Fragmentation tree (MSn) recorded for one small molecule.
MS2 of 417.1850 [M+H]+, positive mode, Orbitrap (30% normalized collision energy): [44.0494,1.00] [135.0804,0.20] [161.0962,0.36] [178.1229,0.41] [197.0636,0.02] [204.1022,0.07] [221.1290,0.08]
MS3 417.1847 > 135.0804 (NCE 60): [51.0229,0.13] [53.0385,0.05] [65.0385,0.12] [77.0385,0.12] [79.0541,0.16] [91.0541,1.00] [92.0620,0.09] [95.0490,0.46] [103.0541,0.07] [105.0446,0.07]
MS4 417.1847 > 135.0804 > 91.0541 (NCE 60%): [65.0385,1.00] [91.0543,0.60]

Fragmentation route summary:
C22H29N2O4S+ -(C13H18N2O3S)-> C9H11O+ -(C2H4O)-> C7H7+
formula	C22H28N2O4S
smiles	CCS(=O)(=O)c1ccc(C(C)NC(=O)N2CCCc3cc(OC)ccc3C2)cc1
